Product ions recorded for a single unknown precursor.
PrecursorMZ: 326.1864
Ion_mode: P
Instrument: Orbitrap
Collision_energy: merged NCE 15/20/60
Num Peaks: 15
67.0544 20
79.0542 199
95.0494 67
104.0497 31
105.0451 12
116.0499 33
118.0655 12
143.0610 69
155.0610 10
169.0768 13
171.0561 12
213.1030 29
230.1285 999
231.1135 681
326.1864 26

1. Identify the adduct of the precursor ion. [M+H]+
2. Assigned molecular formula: C19H23N3O2
3. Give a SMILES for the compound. CC(C)c1cc(C(=O)NC2C=CC(CO)C2)nn1-c1ccccc1
